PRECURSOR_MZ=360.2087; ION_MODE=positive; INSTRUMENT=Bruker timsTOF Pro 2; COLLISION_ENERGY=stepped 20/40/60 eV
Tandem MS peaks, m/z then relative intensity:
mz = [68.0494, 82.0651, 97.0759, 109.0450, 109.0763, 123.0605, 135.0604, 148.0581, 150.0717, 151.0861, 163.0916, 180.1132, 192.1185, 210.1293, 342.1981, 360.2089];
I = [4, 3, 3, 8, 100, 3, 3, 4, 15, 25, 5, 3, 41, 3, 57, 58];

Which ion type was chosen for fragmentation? [M+H]+. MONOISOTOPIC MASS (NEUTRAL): 359.2009. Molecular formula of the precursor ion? C20H27FN3O2+. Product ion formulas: 342.1981 C20H25FN3O+, 192.1185 C12H15FN+, 151.0861 C8H11N2O+, 150.0717 C9H9FN+, 109.0763 C6H9N2+. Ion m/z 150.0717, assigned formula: C9H9FN+. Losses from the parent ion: H2O (water) to 342.1981. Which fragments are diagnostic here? 109.0450 = fluorobenzyl. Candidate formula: C20H26FN3O2. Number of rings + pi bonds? 9. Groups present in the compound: amide; alcohol; benzene ring; piperidine; pyrazole; aryl fluoride. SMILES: Cc1nn(C)cc1CCC(=O)N1CCC(O)(Cc2ccccc2F)CC1. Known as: 3-(1,3-dimethyl-1H-pyrazol-4-yl)-1-{4-[(2-fluorophenyl)methyl]-4-hydroxypiperidin-1-yl}propan-1-one.
